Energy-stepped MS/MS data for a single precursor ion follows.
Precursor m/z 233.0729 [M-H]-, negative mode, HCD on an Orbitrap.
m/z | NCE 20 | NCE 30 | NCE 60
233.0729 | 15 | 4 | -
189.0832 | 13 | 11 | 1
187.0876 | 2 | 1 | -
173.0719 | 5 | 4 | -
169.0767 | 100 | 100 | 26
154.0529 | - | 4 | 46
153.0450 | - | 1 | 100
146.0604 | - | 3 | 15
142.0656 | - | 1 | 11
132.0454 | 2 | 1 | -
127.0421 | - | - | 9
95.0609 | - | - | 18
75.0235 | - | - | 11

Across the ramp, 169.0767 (C11H9N2-) is the base peak at the low end and 153.0450 (C10H5N2-) at the high end.
Formula	C12H11FN2O2
Smiles	Cc1cc(C)n(-c2ccc(C(=O)O)cc2F)n1
